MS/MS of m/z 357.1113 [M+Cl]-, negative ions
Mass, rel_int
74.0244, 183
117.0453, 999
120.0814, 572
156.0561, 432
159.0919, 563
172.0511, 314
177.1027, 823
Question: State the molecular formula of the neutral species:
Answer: C18H18N4O2
Question: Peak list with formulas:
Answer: 177.1027 C10H13N2O-, 120.0814 C8H10N-, 117.0453 C7H5N2-
Question: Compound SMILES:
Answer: Cc1cccc(C)c1NC(=O)CNC(=O)c1ccc2[nH]ncc2c1
Question: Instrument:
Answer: Orbitrap ID-X
Question: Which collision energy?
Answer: NCE 60%
